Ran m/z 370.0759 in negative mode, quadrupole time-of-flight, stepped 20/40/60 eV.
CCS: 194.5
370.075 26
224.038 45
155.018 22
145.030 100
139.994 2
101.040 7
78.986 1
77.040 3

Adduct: [M-H]-
Candidate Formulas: C19H17NO5S (+1.2 ppm), C11H21F4NO4S2 (-4.4 ppm), C13H19F2NO7S (-5.0 ppm), C8H18Cl2F3N7O2 (-5.2 ppm), C12H23Cl2F3NO2P (+9.8 ppm); 127 CHNOPSFCl formulas within 10 ppm
Formula: C19H17NO5S
Fragments: 224.038 C10H10NO3S-; 155.018 C7H7O2S-; 145.030 C9H5O2-
Groups: amide, sulfone, benzene ring
Smiles: c1cc(S(C)(=O)=O)ccc1C(C)NC(=O)c1cc(=O)c2ccccc2o1
